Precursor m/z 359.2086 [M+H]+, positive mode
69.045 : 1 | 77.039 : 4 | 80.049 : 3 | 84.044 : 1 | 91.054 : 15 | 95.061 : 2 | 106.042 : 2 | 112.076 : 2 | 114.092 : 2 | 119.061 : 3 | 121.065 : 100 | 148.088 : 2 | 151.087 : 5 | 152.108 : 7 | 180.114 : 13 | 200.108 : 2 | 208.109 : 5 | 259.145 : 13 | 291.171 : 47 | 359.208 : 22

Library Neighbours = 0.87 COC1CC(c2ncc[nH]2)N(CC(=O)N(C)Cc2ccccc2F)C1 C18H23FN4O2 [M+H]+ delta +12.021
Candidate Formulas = C19H26N4O3 (+2.3 ppm), C10H31N8O2PS (-4.2 ppm), C12H23FN10O2 (+6.6 ppm); 44 CHNOPSFCl formulas within 10 ppm
Formula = C19H26N4O3
Precursor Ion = C19H27N4O3+
Smiles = COc1cccc(CN(C)C(=O)CN2CC(OC)CC2c2ncc[nH]2)c1
Instrument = Bruker timsTOF Pro 2
Collision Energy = 20/40/60 eV combined
Ccs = 187.1
